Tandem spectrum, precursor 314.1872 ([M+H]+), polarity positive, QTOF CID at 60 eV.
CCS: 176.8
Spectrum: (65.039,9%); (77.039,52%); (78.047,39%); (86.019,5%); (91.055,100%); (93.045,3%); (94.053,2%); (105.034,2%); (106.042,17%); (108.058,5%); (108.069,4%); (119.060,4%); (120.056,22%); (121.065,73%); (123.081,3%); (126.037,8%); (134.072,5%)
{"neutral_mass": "313.1790", "precursor_ion": "C18H24N3O2+", "diagnostic_ions": "91.055 = benzyl/tropylium; 77.039 = phenyl", "formula": "C18H23N3O2", "rdbe": "9", "groups": "methoxy; aniline nitrogen; benzene ring; pyridine; pyrrolidine", "smiles": "COc1ccc(OC)c(CNc2cccnc2N2CCCC2)c1"}
